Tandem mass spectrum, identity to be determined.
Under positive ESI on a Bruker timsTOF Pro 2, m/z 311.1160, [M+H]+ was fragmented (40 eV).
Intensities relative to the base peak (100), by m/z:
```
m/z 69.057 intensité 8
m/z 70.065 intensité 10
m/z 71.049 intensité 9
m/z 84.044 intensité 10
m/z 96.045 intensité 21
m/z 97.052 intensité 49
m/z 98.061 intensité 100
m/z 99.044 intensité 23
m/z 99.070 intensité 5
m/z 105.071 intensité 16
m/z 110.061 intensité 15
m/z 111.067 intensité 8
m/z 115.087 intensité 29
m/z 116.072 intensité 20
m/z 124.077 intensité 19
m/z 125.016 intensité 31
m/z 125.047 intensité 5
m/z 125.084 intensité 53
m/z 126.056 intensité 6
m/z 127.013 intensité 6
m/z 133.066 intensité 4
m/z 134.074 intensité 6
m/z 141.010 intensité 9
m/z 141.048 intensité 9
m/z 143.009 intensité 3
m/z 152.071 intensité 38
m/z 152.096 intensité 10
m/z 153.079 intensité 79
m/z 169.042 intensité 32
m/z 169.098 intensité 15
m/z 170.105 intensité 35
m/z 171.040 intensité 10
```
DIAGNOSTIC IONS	125.016 = chlorobenzyl
FORMULA	C15H19ClN2O3
RDBE	7
SMILES	Cc1cc(Cl)ccc1OC(C)C(=O)NC1CCC(=O)NC1
